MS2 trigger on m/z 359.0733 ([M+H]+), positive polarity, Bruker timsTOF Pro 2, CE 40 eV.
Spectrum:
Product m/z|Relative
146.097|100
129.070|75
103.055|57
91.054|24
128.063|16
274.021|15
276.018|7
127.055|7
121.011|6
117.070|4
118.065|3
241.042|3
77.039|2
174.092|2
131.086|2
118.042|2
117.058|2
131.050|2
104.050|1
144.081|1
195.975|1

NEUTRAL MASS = 358.0655
PRECURSOR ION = C17H16ClN4OS+
FRAGMENTS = 146.097 C10H12N+, 103.055 C8H7+, 91.054 C7H7+
DIAGNOSTIC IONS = 91.054 = benzyl/tropylium, 77.039 = phenyl
FORMULA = C17H15ClN4OS
RDBE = 12
GROUPS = amide, thioether, benzene ring, pyridine, imidazole, aryl chloride
SMILES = O=C(NC1CC1)C(Sc1nc2ncc(Cl)cc2[nH]1)c1ccccc1
